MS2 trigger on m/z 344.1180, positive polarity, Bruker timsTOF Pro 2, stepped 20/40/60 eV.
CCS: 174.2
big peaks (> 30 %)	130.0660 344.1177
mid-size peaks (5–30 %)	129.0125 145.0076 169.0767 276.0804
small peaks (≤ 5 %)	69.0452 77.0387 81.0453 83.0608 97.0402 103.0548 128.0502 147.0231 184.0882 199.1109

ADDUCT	[M+H]+
NEUTRAL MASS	343.1103
FORMULA	C16H17N5O2S
FRAGMENTS	276.0804 C13H14N3O2S+; 145.0076 C4H5N2O2S+; 130.0660 C9H8N+
SMILES	Cn1cc(S(=O)(=O)N2CC(n3ccnc3)Cc3ccccc32)cn1
